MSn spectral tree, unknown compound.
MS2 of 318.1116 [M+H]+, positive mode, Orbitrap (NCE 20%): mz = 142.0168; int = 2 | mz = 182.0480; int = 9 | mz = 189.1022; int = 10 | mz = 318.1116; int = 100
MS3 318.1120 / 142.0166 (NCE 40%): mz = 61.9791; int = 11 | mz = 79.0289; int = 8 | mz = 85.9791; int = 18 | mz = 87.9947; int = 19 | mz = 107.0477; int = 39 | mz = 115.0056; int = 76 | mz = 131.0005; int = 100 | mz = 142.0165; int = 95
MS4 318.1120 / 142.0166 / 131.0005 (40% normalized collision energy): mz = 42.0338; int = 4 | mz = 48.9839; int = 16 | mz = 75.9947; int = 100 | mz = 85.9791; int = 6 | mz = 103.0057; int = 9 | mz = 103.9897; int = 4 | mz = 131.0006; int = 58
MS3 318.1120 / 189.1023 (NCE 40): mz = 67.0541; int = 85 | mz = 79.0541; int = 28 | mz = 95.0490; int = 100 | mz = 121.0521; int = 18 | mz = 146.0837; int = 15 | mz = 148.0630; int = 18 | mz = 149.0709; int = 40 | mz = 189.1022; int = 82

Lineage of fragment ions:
C15H17ClN5O+, minus C10H12N2O gives C5H5ClN3+
C15H17ClN5O+, minus C4H4ClN3 gives C11H13N2O+
State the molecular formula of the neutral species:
C15H16ClN5O
2D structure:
O=c1ccc(C2CC2)nn1CC1CN(c2ncc(Cl)cn2)C1
